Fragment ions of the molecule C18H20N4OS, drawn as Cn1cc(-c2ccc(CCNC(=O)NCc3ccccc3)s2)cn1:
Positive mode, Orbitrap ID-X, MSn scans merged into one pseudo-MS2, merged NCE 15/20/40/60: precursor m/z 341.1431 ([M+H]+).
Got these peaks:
42.0338=5 (C2H4N+), 91.0541=14 (C7H7+), 108.0807=7 (C7H10N+), 117.0572=5 (C8H7N+), 123.0262=4, 130.0651=5, 131.0729=5, 149.0293=7, 150.0371=7, 157.0760=3 (C10H9N2+), 158.0837=6 (C10H10N2+), 164.0527=6, 176.0403=3 (C9H8N2S+), 179.0639=3 (C9H11N2S+), 191.0637=100 (C10H11N2S+), 208.0904=34 (C10H14N3S+), 234.0697=13 (C11H12N3OS+), 281.1111=3, 324.1165=4 (C18H18N3OS+), 341.1429=12 (C18H21N4OS+)
